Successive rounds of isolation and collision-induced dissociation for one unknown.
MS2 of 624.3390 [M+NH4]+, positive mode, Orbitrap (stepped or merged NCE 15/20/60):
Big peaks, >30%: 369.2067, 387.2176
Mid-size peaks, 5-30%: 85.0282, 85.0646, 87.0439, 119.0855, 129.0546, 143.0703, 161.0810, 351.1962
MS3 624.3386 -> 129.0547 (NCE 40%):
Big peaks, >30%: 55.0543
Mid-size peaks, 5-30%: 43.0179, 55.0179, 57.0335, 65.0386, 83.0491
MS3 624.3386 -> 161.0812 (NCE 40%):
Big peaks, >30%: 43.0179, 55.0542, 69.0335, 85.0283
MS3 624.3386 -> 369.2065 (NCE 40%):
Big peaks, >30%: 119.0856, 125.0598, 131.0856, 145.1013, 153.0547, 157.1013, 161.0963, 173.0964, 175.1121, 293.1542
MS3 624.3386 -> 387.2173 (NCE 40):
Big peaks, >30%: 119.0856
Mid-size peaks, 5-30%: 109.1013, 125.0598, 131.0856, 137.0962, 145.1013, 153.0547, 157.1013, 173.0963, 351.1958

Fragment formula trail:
C32H50NO11+ -(C26H41NO8)-> C6H9O3+
C32H50NO11+ -(C25H37NO7)-> C7H13O4+
C32H50NO11+ -(C9H21NO7)-> C23H29O4+
C32H50NO11+ -(C9H19NO6)-> C23H31O5+
{"formula": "C32H46O11", "class": "Steroidal glycosides", "smiles": "COC1C(O)C(C)OC(OC2C=C3C(OC(C)=O)CC4(O)C(CCC5(C)C(C6=CC(=O)OC6)CCC54O)C3(C)CC2)C1O"}
